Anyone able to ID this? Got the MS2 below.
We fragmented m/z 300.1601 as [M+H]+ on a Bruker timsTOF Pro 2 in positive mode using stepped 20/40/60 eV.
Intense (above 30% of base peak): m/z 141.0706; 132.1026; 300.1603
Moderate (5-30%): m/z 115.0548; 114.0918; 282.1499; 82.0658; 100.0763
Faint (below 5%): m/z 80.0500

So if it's [M+H]+, the molecule itself is 300.1601 - 1.0073 = 299.1528 Da.
My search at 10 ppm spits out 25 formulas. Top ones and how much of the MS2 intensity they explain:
C9H23FN5O3P +1.9 ppm, 89%
C18H21NO3 +2.3 ppm, 100%
C8H19F2N7O3 +3.6 ppm, 99%
Fragment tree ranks C18H21NO3 first (+2.3 ppm, RDBE 9).
Peak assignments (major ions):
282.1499 C18H20NO2+, loss of water (H2O)
141.0706 C11H9+, loss of C7H13NO3
132.1026 C6H14NO2+, loss of C12H8O
114.0918 C6H12NO+, loss of C12H10O2
100.0763 C5H10NO+, loss of C13H12O2
82.0658 C5H8N+, loss of C13H14O3
Cleavage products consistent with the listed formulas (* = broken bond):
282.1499 *CC1CC(OC)CN1C(=O)Cc1ccc2ccccc2c1
141.0706 *Cc1ccc2ccccc2c1
132.1026 *N1CC(OC)CC1CO
114.0918 *CC1CC(OC)CN1*
Taken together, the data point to C1(CO)CC(OC)CN1C(=O)Cc1ccc2ccccc2c1 (C18H21NO3).
